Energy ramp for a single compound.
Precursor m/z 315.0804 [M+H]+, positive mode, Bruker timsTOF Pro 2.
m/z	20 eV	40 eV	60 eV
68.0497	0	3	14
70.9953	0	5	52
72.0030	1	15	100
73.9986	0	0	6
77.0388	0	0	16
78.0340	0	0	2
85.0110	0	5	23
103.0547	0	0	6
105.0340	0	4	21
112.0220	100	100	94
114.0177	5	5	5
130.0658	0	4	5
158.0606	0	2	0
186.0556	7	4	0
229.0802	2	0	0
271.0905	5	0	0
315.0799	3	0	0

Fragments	112.0220 C5H6NS+; 77.0388 C6H5+; 68.0497 C4H6N+
Formula	C16H14N2O3S
Smiles	C(OC(=O)c1nc(C)oc1-c1ccccc1)c1nc(C)cs1
